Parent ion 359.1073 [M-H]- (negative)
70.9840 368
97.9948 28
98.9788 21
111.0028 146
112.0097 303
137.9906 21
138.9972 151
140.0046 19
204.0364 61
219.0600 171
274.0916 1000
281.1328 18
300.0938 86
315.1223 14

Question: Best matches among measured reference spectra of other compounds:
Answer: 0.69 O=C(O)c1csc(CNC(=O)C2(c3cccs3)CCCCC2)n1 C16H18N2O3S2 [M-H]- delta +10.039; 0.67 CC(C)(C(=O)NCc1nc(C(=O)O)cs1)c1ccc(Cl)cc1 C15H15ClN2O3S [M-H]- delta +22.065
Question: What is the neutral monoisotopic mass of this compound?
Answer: 360.1144
Question: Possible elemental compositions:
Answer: C18H20N2O4S (+0.6 ppm), C26H16O2 (-1.3 ppm), C17H25ClO4S (-4.5 ppm), C10H18F6N2O5 (+7.2 ppm), C15H22Cl2N4O2 (+7.2 ppm); 105 CHNOPSFCl formulas within 10 ppm
Question: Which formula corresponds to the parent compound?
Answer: C18H20N2O4S
Question: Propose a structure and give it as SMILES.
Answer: COc1cccc(C2(C(=O)NCc3nc(C(=O)O)cs3)CCCC2)c1
Question: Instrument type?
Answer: Bruker timsTOF Pro 2
Question: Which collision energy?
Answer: 40 eV
Question: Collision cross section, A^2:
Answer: 186.9
